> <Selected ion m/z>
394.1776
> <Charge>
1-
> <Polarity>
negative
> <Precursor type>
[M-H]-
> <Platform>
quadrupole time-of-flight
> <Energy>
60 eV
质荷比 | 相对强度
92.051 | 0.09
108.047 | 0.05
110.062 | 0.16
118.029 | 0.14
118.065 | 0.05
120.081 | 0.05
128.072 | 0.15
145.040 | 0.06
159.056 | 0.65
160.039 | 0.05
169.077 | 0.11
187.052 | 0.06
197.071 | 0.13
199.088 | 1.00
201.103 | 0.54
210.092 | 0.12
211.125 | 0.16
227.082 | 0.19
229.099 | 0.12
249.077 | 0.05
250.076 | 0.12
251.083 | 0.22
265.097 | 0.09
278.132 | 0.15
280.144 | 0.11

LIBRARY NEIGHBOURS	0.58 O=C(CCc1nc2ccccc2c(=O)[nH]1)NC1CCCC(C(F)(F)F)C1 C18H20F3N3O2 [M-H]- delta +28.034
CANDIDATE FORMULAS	C22H25N3O4 (+0.9 ppm), C14H30Cl2F3N5 (+4.7 ppm), C12H26ClF4N7O (+6.4 ppm), C17H31F2N3OS2 (-7.0 ppm); 82 CHNOPSFCl formulas within 10 ppm
FORMULA	C22H25N3O4
PRECURSOR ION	C22H24N3O4-
FRAGMENTS	251.083 C15H11N2O2-; 211.125 C14H15N2-; 201.103 C12H13N2O-; 199.088 C12H11N2O-; 159.056 C9H7N2O-
GROUPS	carboxylic acid, amide, benzene ring, pyridine, piperidine
NAME	1-{3-[2-methyl-2-(pyridin-3-yl)propanamido]benzoyl}piperidine-2-carboxylic acid
SMILES	CC(C)(C(=O)Nc1cccc(C(=O)N2CCCCC2C(=O)O)c1)c1cccnc1
